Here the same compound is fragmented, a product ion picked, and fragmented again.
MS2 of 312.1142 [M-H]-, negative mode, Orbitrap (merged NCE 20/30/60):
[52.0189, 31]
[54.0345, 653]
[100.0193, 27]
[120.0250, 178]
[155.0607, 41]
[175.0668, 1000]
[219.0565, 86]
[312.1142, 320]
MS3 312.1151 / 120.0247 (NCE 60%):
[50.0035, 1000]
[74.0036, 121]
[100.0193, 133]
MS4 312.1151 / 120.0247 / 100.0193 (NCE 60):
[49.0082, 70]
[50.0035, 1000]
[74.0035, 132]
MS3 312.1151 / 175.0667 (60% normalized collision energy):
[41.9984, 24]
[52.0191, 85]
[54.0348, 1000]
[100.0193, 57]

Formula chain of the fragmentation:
C17H15FN3O2-, minus C7H7NO2 gives C10H8FN2-
{"formula": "C17H16FN3O2", "smiles": "Cn1nc(-c2ccc(F)cc2)cc1C(=O)NCCc1ccoc1"}
